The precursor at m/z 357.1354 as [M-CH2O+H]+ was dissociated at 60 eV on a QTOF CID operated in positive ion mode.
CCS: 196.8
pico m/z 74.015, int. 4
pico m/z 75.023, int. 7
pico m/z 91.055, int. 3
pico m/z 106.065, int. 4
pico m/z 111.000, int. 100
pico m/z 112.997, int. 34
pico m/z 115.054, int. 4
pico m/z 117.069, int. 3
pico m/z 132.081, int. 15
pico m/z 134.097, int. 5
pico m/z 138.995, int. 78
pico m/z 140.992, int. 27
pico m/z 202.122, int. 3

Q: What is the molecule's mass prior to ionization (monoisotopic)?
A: 386.1397
Q: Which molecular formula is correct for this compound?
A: C21H23ClN2O3
Q: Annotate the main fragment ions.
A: 134.097 C9H12N+, 132.081 C9H10N+, 111.000 C6H4Cl+, 75.023 C6H3+, 74.015 C6H2+
Q: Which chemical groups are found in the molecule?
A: amide, benzene ring, piperidine, aryl chloride
Q: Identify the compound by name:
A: N-[(3-chlorophenyl)methyl]-2-[2-(piperidine-1-carbonyl)phenoxy]acetamide
Q: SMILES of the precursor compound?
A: O(CC(=O)NCc1cccc(Cl)c1)c1ccccc1C(=O)N1CCCCC1
